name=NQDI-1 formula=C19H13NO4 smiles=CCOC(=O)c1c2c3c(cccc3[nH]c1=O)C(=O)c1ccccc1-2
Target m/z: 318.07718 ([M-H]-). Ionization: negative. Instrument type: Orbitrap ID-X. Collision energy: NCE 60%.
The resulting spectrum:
218.06038	999	C15H8NO-
246.05507	492	C16H8NO2-
